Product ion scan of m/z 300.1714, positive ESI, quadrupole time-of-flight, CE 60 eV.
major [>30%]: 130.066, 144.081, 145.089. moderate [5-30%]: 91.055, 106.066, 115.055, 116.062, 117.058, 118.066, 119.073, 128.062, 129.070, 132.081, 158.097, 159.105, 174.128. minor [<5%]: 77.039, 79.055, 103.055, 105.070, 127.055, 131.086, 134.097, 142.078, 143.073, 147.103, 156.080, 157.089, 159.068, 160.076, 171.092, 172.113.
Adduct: [M+H]+
Neutral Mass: 299.1634
Precursor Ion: C17H22N3O2+
Fragments: 174.128 C12H16N+, 145.089 C10H11N+, 144.081 C10H10N+, 132.081 C9H10N+, 130.066 C9H8N+, 119.073 C8H9N+, 118.066 C8H8N+, 91.055 C7H7+
Diagnostic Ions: 91.055 = benzyl/tropylium
Formula: C17H21N3O2
Rdbe: 9
Groups: amide, aniline nitrogen, benzene ring
Name: N-(5-methyl-1,2-oxazol-3-yl)-2-[(5,6,7,8-tetrahydronaphthalen-1-yl)amino]propanamide
Smiles: Cc1cc(NC(=O)C(C)Nc2cccc3c2CCCC3)no1
